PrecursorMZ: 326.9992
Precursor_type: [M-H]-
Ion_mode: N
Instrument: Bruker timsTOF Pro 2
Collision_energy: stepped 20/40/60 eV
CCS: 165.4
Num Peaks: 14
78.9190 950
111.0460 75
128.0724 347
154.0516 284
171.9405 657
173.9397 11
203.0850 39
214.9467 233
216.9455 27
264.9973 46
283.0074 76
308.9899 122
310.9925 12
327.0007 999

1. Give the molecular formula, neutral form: C12H13BrN2O4
2. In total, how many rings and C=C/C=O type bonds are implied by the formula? 7
3. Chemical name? 1-(5-bromo-6-oxo-1,6-dihydropyridine-3-amido)cyclopentane-1-carboxylic acid
4. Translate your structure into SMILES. O=C(NC1(C(=O)O)CCCC1)c1c[nH]c(=O)c(Br)c1
